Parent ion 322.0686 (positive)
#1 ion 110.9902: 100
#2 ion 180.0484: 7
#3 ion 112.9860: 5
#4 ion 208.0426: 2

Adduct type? [M+H]+
Formula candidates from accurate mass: C16H10F3NO3 (+0.1 ppm), C14H15N3O2S2 (+2.4 ppm), C10H15N3O7S (-5.4 ppm); 76 CHNOPSFCl formulas within 10 ppm
Elemental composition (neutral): C14H15N3O2S2
Formula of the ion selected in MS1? C14H16N3O2S2+
What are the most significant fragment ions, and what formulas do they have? 180.0484 C9H10NOS+; 110.9902 C5H3OS+
Structural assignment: Cc1csc(NC(=O)C2CCCN2C(=O)c2cccs2)n1
Instrument: Bruker timsTOF Pro 2
Energy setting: 40 eV
Collision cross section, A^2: 170.9
